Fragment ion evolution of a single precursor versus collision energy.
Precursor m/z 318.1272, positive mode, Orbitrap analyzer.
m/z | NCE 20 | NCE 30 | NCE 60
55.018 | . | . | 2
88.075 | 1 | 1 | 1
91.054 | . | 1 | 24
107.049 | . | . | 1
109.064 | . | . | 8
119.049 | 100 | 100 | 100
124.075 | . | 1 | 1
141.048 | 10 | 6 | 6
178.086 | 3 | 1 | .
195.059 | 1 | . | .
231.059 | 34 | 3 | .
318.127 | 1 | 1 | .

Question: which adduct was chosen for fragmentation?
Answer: [M+H]+
Question: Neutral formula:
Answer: C16H19N3O2S
Question: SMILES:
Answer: Cc1cccc(C(=O)Nc2ncc(CN3CCOCC3)s2)c1
